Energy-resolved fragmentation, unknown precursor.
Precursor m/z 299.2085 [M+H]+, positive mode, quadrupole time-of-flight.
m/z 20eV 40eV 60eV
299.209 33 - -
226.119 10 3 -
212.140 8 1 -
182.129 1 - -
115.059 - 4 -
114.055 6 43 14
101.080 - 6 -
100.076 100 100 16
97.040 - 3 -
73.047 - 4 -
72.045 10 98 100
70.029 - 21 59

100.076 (C5H10NO+) dominates at low energy and 72.045 (C3H6NO+) at high energy.
FORMULA: C14H26N4O3
SMILES: CCN(CC)C(=O)N1CCN(C(=O)N2CCOCC2)CC1
